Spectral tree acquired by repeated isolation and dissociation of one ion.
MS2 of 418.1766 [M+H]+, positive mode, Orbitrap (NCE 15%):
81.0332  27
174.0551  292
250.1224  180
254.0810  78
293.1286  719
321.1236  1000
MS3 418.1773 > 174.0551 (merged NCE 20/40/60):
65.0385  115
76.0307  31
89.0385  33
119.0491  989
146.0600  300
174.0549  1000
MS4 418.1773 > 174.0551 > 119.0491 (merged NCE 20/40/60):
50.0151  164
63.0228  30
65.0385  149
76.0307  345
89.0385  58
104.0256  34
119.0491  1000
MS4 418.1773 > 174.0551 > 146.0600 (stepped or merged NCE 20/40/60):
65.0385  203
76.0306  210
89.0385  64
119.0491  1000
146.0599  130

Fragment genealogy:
C24H24N3O4+ -(C14H16N2O2)-> C10H8NO2+ -(C2HNO)-> C8H7O+
C24H24N3O4+ -(C14H16N2O2)-> C10H8NO2+ -(CO)-> C9H8NO+
1. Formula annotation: C24H23N3O4
2. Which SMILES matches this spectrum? COc1ccc2cc(C(=O)NC(Cc3ccccc3)C(=O)NCc3ccco3)[nH]c2c1
